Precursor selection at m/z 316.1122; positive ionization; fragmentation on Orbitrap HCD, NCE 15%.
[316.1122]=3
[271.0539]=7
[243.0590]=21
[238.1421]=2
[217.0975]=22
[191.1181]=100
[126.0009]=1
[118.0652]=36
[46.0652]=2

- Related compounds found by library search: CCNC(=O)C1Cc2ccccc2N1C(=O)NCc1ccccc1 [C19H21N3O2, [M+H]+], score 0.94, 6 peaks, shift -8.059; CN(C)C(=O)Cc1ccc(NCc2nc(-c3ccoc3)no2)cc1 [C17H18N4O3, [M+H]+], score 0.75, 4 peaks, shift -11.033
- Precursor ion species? [M+H]+
- Formulas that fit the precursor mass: C11H20F3N3S2 (-0.5 ppm), C16H14F5N (+0.9 ppm), C16H17N3O2S (+2.5 ppm), C14H22NO3PS (-2.8 ppm); 23 CHNOPSFCl formulas within 5 ppm
- Give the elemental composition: C16H17N3O2S
- Best-matching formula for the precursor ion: C16H18N3O2S+
- Which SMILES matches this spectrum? CCNC(=O)C1Cc2ccccc2N1C(=O)Nc1cccs1
